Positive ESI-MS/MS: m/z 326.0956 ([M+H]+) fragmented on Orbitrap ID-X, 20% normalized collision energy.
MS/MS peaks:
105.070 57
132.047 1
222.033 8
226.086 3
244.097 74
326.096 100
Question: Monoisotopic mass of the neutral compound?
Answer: 325.0885
Question: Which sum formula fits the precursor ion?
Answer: C17H16N3O2S+
Question: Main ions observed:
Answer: 226.086 C14H12NO2+; 222.033 C9H8N3O2S+; 105.070 C8H9+
Question: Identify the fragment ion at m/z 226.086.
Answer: C14H12NO2+
Question: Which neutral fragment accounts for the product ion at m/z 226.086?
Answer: C3H4N2S
Question: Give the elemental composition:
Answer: C17H15N3O2S
Question: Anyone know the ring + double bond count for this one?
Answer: 12
Question: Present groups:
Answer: amide, benzene ring, pyridine, thiazole
Question: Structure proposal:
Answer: Cc1ccc(Cn2cccc(C(=O)Nc3nccs3)c2=O)cc1
